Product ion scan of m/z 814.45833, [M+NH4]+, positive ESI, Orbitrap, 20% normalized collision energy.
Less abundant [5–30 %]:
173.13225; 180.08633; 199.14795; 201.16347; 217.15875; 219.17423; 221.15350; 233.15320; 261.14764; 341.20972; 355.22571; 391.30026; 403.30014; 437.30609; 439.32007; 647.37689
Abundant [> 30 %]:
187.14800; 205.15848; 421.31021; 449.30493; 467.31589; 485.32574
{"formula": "C41H64O15", "smiles": "CC1(C=O)CCC2(C(=O)OC3OC(CO)C(O)C(O)C3O)CCC3(C)C(=CCC4C5(C)CC(O)C(OC6OCC(O)C(O)C6O)C(C)(CO)C5CCC43C)C2C1"}
